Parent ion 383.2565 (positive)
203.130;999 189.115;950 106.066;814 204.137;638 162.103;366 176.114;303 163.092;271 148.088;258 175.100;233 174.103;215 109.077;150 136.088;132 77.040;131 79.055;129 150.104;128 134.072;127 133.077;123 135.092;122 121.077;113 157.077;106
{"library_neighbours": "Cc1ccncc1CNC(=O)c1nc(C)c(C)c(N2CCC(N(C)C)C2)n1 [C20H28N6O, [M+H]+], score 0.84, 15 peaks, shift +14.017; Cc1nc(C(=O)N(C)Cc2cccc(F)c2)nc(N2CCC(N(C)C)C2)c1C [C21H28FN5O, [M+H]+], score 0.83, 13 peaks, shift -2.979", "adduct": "[M+H]+", "neutral_mass": "382.2481", "formula": "C21H30N6O", "precursor_ion": "C21H31N6O+", "groups": "amide, tertiary amine, pyridine, pyrrolidine, pyrimidine", "smiles": "Cc1ccc(CN(C)C(=O)c2nc(C)c(C)c(N3CCC(N(C)C)C3)n2)nc1", "instrument": "Bruker timsTOF Pro 2", "collision_energy": "60 eV", "ccs": "193.6"}
